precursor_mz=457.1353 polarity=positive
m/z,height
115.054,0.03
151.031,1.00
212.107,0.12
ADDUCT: [M+H]+
CANDIDATE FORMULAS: C16H27Cl2FN6O2S (+0.6 ppm), C24H25ClN2O3S (+1.3 ppm), C21H23ClF2N2O5 (+3.7 ppm), C14H31ClFN2O7PS (+4.0 ppm), C13H24F4N4O7S (-4.7 ppm); 164 CHNOPSFCl formulas within 5 ppm
FORMULA: C24H25ClN2O3S
GROUPS: methoxy; tertiary amine; aniline nitrogen; sulfonamide; benzene ring; aryl chloride
SMILES: COc1ccc(S(=O)(=O)Nc2ccccc2CN(C)CC=Cc2ccc(Cl)cc2)cc1
NAME: kn-92
INSTRUMENT: Orbitrap ID-X
COLLISION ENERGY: 30% (normalized)
